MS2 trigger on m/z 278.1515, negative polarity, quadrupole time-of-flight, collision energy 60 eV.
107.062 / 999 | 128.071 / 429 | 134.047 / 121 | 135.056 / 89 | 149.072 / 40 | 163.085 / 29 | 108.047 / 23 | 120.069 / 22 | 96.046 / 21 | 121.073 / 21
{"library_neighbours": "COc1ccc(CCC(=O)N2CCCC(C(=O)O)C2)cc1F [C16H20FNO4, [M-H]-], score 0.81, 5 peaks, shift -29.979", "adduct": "[M-H]-", "formula": "C14H21N3O3", "fragments": "149.072 C8H9N2O-, 135.056 C7H7N2O-, 134.047 C7H6N2O-, 128.071 C6H10NO2-, 107.062 C6H7N2-", "smiles": "OC(=O)C1CCN(C(=O)Cc2c(C)nn(C)c2C)CC1", "name": "1-[2-(1,3,5-trimethyl-1H-pyrazol-4-yl)acetyl]piperidine-4-carboxylic acid"}
